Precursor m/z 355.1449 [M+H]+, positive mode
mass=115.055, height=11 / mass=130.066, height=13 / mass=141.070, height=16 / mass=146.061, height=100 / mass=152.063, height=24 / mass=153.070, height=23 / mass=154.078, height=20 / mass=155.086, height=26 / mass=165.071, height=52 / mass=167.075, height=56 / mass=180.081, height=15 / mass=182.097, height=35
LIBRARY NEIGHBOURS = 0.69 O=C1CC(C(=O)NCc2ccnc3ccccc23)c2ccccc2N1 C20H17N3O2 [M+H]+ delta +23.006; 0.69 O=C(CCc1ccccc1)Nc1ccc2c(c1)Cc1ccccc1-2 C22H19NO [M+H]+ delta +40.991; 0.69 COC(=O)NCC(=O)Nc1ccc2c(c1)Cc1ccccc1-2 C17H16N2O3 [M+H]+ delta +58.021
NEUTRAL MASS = 354.1368
FORMULA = C23H18N2O2
FRAGMENTS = 182.097 C13H12N+, 167.075 C12H9N+, 155.086 C12H11+, 152.063 C12H8+, 146.061 C9H8NO+
GROUPS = amide; benzene ring; pyridine
SMILES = O=C(Cn1ccc(=O)c2ccccc21)Nc1ccc(-c2ccccc2)cc1
NAME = N-{[1,1'-biphenyl]-4-yl}-2-(4-oxo-1,4-dihydroquinolin-1-yl)acetamide
INSTRUMENT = Bruker timsTOF Pro 2
COLLISION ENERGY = 60 eV
CCS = 192.8
